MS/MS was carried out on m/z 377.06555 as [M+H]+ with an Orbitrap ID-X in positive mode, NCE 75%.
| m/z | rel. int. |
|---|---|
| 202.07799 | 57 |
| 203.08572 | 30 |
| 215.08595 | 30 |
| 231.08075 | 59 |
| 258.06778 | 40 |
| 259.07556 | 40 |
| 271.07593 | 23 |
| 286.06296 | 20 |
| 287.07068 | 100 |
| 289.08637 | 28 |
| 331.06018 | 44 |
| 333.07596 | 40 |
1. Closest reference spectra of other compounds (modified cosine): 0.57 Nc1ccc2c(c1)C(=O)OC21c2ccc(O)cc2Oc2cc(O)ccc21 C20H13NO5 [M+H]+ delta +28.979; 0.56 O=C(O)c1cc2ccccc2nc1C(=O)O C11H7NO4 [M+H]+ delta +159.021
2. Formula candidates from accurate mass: C21H12O7 (-0.1 ppm), C10H16F3N4O4PS (+0.2 ppm), C13H16N2O9S (+1.7 ppm); 89 CHNOPSFCl formulas within 5 ppm
3. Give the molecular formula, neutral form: C21H12O7
4. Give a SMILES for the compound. c1cc(O)cc2c1C1(OC(=O)c3ccc(C(=O)O)cc31)c1ccc(O)cc1O2
5. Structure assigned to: 6-Carboxyfluorescein
